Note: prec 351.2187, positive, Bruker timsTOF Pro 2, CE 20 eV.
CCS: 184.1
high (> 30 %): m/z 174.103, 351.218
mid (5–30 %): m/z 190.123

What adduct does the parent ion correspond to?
[M+H]+
Provide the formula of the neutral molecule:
C21H26N4O
Anyone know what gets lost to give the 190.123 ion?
C9H11N3
Enter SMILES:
Cc1cc(C)c(C#N)c(N(C)CC2OCCN(C)C2c2ccccc2)n1
